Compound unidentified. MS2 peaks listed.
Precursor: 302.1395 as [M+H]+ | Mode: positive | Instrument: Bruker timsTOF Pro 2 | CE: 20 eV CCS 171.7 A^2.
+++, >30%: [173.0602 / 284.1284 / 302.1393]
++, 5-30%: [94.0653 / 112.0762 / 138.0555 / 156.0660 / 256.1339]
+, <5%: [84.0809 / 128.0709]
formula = C17H19NO4
smiles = Cc1cc2cc(C(=O)N3CCCC(C(=O)O)C3)oc2cc1C
name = 1-(5,6-dimethyl-1-benzofuran-2-carbonyl)piperidine-3-carboxylic acid
